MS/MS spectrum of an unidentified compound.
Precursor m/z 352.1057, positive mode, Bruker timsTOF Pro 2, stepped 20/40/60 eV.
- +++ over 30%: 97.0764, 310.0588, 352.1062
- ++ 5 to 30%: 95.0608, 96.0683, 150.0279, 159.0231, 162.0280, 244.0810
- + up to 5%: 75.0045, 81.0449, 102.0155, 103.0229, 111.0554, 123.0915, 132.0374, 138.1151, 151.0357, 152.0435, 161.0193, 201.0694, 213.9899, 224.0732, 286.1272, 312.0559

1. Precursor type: [M+H]+
2. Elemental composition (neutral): C12H16F3N5O2S
3. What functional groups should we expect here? aniline nitrogen; sulfonamide; pyrazole; trifluoromethyl
4. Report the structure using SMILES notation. Cc1nn(C(C)C)c(C)c1S(=O)(=O)Nc1cc(C(F)(F)F)n[nH]1
5. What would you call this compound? 3,5-dimethyl-1-(propan-2-yl)-N-[3-(trifluoromethyl)-1H-pyrazol-5-yl]-1H-pyrazole-4-sulfonamide
